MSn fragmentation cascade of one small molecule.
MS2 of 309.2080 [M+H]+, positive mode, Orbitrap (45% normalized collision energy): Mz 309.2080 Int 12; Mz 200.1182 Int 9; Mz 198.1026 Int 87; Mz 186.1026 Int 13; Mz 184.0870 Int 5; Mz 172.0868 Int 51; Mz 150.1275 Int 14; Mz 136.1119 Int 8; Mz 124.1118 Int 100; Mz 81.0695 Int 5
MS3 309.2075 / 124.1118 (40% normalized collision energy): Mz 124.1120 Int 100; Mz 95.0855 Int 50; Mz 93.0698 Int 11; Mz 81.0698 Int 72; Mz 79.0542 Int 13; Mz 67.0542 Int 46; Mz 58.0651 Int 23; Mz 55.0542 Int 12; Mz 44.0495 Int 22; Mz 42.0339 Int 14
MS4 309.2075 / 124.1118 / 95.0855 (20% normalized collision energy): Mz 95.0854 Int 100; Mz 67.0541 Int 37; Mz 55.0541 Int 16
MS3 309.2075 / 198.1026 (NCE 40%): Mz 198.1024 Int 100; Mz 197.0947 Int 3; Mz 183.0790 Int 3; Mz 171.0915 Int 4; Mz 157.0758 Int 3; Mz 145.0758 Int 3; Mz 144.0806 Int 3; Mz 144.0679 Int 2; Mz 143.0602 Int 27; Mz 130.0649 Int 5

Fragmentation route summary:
C19H25N4+, minus C11H11N3 gives C8H14N+, minus CH3N gives C7H11+
C19H25N4+, minus C7H13N gives C12H12N3+
FORMULA: C19H24N4
SMILES: Cc1nnc(N2CC(N3CC4CCCC4C3)C2)c2ccccc12
